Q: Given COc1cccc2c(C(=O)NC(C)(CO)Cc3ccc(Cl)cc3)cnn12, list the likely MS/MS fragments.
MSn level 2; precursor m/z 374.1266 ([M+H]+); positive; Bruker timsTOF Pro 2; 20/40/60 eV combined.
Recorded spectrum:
s, above 30% of base peak:
175.0508 [C9H7N2O2+]
m, 5-30%:
119.0608 [C7H7N2+], 132.0323, 147.0558 [C8H7N2O+], 160.0274
w, below 5%:
125.0156 [C7H6Cl+], 374.1267 [C19H21ClN3O3+]
CCS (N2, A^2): 187.7
